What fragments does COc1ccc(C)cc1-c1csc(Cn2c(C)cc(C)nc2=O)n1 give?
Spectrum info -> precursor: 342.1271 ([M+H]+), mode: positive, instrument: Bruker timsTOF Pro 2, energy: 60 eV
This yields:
184.0756 → 36
178.0451 → 27 C8H8N3S+
177.0370 → 32
163.0216 → 100
160.0757 → 33
145.0652 → 97
135.0267 → 41
133.0647 → 44
132.0569 → 34
115.0545 → 26
105.0704 → 80 C8H9+
91.0546 → 31 C7H7+
CCS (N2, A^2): 182.5
